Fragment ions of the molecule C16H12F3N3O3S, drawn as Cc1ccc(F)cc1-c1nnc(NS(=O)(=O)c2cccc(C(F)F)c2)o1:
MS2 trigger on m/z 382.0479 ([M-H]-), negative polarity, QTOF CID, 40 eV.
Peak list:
mz <- c(107.030, 127.036, 190.998, 210.998, 231.005)
intensity <- c(2, 19, 24, 8, 100)
ion <- c("C7H4F-", "C7H5F2-", "C7H5F2O2S-", NA, NA)
